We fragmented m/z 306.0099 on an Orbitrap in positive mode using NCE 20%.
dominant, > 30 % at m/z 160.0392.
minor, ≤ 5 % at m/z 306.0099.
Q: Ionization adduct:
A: [M+H]+
Q: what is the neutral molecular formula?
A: C13H8ClN3O2S
Q: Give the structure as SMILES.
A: O=C1c2ccccc2C(=O)N1CSc1ccc(Cl)nn1
Q: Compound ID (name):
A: 2-{[(6-chloro-3-pyridazinyl)sulfanyl]methyl}-1H-isoindole-1,3(2H)-dione
